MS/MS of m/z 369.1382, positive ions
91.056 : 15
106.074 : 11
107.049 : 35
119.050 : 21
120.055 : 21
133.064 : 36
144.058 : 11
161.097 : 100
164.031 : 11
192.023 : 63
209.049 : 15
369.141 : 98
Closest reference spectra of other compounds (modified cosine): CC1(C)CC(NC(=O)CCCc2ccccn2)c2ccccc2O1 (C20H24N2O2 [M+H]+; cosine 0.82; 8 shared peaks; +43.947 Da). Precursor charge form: [M+H]+. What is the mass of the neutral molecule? 368.1307. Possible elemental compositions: C19H20N4O2S (+0.6 ppm), C11H25ClN8S2 (-6.2 ppm), C14H23F6O2P (-8.3 ppm), C16H21F5N2S (-9.9 ppm); 103 CHNOPSFCl formulas within 10 ppm. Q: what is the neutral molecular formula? C19H20N4O2S. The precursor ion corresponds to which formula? C19H21N4O2S+. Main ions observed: 192.023 C8H6N3OS+; 161.097 C11H13O+; 133.064 C9H9O+. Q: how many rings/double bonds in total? 12. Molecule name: N-(2,2-dimethyl-3,4-dihydro-2H-1-benzopyran-4-yl)-2-(1-methyl-1H-pyrazol-4-yl)-1,3-thiazole-4-carboxamide. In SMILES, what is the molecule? Cn1cc(-c2nc(C(=O)NC3CC(C)(C)Oc4ccccc43)cs2)cn1. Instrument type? Bruker timsTOF Pro 2. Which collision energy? stepped 20/40/60 eV. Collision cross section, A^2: 276.2.
